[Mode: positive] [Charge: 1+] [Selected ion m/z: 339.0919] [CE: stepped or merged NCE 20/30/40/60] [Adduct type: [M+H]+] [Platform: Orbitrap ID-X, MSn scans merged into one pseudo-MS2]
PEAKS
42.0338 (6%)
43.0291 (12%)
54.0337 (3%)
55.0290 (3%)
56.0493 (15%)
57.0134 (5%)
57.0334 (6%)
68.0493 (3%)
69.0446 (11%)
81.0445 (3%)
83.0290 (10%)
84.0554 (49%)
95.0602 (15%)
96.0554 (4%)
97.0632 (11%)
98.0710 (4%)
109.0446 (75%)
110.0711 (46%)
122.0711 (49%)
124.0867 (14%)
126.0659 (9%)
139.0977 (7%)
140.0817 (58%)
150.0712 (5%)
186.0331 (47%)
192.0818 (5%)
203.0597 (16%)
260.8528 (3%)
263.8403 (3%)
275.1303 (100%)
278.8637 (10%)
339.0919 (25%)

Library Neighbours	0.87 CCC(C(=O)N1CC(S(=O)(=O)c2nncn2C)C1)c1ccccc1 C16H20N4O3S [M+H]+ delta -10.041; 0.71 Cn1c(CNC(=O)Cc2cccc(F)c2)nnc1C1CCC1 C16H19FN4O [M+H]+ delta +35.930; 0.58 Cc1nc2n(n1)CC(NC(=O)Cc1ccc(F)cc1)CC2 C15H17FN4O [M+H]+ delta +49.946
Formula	C14H15FN4O3S
Fragments	186.0331 C6H8N3O2S+; 109.0446 C7H6F+; 84.0554 C3H6N3+
Smiles	Cn1cnnc1S(=O)(=O)C1CN(C(=O)Cc2ccc(F)cc2)C1
